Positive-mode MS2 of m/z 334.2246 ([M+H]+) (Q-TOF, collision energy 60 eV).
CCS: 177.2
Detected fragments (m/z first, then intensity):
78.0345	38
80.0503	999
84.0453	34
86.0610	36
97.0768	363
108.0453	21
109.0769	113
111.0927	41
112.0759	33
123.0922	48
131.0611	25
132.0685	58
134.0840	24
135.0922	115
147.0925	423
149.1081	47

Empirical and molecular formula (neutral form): C17H27N5O2. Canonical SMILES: [nH]1c(C2CC(OC)CN2CC(=O)N(CC)CCC#N)nc(C)c1C.
